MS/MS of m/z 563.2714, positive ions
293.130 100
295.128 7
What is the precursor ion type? [2M+Na]+. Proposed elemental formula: C13H22N2O2S. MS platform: Bruker timsTOF Pro 2. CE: 20/40/60 eV combined. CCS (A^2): 237.0.
